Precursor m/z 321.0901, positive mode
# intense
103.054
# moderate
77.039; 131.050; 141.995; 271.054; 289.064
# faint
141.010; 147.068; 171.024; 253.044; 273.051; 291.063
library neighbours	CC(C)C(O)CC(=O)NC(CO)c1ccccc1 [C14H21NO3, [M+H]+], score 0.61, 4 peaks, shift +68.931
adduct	[M+H]+
neutral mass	320.0831
candidate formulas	C13H18F2N2OS2 (-0.1 ppm), C15H16N2O4S (-0.8 ppm), C16H9FN6O (+2.0 ppm), C11H15F2N4O3P (-6.7 ppm); 79 CHNOPSFCl formulas within 10 ppm
formula	C15H16N2O4S
fragments	289.064 C14H13N2O3S+; 271.054 C14H11N2O2S+; 103.054 C8H7+
diagnostic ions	77.039 = phenyl
smiles	COC(C)(C(=O)NCc1nc(C(=O)O)cs1)c1ccccc1
instrument	Bruker timsTOF Pro 2
collision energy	20/40/60 eV combined
ccs	171.2
